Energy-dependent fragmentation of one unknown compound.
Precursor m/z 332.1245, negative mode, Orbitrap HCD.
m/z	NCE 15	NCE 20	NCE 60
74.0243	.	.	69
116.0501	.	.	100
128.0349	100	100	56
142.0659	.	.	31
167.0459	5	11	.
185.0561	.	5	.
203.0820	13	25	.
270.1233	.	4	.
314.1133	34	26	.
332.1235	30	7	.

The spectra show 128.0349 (C5H6NO3-) as the strongest signal at low energy, with 116.0501 (C8H6N-) taking its place at high energy.
What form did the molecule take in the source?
[M-H]-
From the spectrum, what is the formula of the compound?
C16H19N3O5
Ontology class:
Carboxylic acids and derivatives / Amino acids, peptides, and analogues
Candidate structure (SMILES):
NC(CCC(=O)NC(Cc1c[nH]c2ccccc12)C(=O)O)C(=O)O
Any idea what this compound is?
Bestim
